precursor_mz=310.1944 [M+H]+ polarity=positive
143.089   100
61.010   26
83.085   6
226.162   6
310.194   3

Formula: C16H27N3OS
Fragments: 143.089 C8H15S+, 83.085 C6H11+, 61.010 C2H5S+
Smiles: C1(SCCNC2(c3noc(C)n3)CCCC2)CCCCC1
Instrument: Orbitrap ID-X
Collision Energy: NCE 20
